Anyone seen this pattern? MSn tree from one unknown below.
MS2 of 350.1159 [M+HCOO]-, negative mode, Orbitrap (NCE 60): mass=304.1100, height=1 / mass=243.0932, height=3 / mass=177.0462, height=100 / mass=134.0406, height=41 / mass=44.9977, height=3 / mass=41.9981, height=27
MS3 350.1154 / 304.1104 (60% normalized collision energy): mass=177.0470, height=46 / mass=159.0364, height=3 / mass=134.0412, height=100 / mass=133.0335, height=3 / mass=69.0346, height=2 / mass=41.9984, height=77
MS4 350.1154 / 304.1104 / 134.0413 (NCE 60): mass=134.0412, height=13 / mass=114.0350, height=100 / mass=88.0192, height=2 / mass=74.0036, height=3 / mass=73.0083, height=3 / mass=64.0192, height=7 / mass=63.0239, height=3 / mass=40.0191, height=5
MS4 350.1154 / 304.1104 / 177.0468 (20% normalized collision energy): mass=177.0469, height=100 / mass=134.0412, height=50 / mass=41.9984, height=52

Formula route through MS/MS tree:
C16H17FN3O5-, minus CH2O2 gives C15H15FN3O3-, minus C7H10N2O3 gives C8H5FN-
C16H17FN3O5-, minus CH2O2 gives C15H15FN3O3-, minus C6H9NO2 gives C9H6FN2O-
Which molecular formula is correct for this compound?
C15H16FN3O3
Which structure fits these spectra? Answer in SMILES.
NC(=O)C1(O)CCN(C(=O)c2cc3c(F)cccc3[nH]2)CC1
